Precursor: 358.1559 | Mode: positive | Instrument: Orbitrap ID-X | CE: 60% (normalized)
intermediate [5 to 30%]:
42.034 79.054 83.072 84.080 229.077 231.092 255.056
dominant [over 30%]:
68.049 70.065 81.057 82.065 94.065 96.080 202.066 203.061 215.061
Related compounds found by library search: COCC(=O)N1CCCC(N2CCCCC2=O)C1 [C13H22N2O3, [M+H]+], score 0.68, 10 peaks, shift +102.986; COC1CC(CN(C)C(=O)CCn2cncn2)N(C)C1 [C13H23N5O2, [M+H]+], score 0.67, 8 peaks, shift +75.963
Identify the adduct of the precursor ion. [M+H]+
Mass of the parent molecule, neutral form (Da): 357.1489
Possible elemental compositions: C19H20FN3O3 (-0.7 ppm), C14H21ClFN7O (+1.7 ppm), C14H29ClNO5P (+4.0 ppm); 35 CHNOPSFCl formulas within 5 ppm
What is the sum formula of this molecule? C19H20FN3O3
Label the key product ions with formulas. 215.061 C12H8FN2O+, 202.066 C12H9FNO+, 96.080 C6H10N+, 94.065 C6H8N+, 82.065 C5H8N+, 81.057 C5H7N+, 70.065 C4H8N+, 68.049 C4H6N+
What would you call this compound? Danofloxacin
Tentative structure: CN1CC2CC1CN2c1cc2c(cc1F)c(=O)c(C(=O)O)cn2C1CC1
